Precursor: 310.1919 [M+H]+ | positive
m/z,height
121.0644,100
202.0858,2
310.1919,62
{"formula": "C19H23N3O", "precursor_ion": "C19H24N3O+", "smiles": "N(C(=O)Nc1ccc(Nc2ccccc2)cc1)C1CCCCC1", "instrument": "Orbitrap ID-X", "collision_energy": "20% (normalized)"}
